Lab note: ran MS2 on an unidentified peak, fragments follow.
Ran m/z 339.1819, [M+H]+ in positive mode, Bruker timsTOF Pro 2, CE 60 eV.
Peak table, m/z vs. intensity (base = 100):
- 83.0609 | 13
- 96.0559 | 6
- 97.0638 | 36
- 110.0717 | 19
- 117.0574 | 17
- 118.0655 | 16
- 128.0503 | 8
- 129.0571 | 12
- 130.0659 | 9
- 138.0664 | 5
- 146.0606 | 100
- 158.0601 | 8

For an [M+H]+ ion, the uncharged species has mass 339.1819 - 1.0073 = 338.1746 Da.
Elemental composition C19H22N4O2 (+1.0 ppm, RDBE 11), picked from 39 formulas within 10 ppm.
MS2 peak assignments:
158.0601 C10H8NO+, loss of C9H15N3O
146.0606 C9H8NO+, loss of C10H15N3O
130.0659 C9H8N+, loss of C10H15N3O2
129.0571 C9H7N+, loss of C10H16N3O2
128.0503 C9H6N+, loss of C10H17N3O2
118.0655 C8H8N+, loss of C11H15N3O2
117.0574 C8H7N+, loss of C11H16N3O2
110.0717 C5H8N3+, loss of C14H15NO2
83.0609 C4H7N2+, loss of C15H16N2O2
Proposed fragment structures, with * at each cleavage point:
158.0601 *COc1ccc2ncccc2c1
146.0606 *Oc1ccc2ncccc2c1
130.0659 *c1ccc2ncccc2c1
129.0571 *c1ccc2ncccc2c1
The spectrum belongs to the C19H22N4O2 compound c1cc2ncccc2cc1OCC(=O)Nc1cc(C)nn1C(C)(C)C.
